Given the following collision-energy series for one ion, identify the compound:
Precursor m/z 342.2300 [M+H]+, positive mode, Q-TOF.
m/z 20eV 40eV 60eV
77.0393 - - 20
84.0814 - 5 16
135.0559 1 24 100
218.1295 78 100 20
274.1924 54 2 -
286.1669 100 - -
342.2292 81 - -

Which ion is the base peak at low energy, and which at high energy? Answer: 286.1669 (C15H20N5O+) and 135.0559 (C7H7N2O+), respectively.
Assign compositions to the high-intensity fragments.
286.1669 C15H20N5O+; 274.1924 C16H24N3O+; 218.1295 C12H16N3O+; 135.0559 C7H7N2O+; 84.0814 C5H10N+
Based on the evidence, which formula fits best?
C19H27N5O
Propose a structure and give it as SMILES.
CC(C)(C)n1nc(C2CC2)cc1C(=O)N1CCCC1Cn1cccn1
